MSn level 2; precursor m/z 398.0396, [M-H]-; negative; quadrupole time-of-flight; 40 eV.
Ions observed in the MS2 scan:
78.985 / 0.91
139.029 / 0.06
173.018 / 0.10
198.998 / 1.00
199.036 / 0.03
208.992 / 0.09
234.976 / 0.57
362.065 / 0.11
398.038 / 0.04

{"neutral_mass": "399.0478", "neutral_losses": "ClH (hydrogen chloride) to 362.065", "formula": "C16H18ClN3O3S2", "rdbe": "9", "smiles": "CS(=O)(=O)CC1CCN(C(=O)Nc2ccc(-c3ccc(Cl)s3)nc2)C1"}
